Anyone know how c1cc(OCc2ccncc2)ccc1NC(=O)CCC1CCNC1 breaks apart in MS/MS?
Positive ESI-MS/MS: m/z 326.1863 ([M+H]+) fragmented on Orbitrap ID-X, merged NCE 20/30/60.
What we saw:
above 30% of base peak: m/z 82.0648 [C5H8N+] 93.0570 [C6H7N+] 126.0912 [C7H12NO+] 326.1864 [C19H24N3O2+]
5-30%: m/z 94.0650 [C6H8N+] 109.0520 [C6H7NO+] 201.1022 [C12H13N2O+]
below 5%: m/z 67.0413 [C4H5N+] 80.0492 [C5H6N+] 241.0973 [C14H13N2O2+]
